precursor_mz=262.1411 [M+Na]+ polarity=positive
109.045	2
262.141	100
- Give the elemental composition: C13H21NO3
- MS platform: Orbitrap ID-X
- Collision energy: NCE 20%
